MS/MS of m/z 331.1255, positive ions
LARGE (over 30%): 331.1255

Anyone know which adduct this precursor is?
[M+H]+
Suggest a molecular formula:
C13H22N4O2S2
Which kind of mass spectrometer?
Orbitrap ID-X
Energy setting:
NCE 20
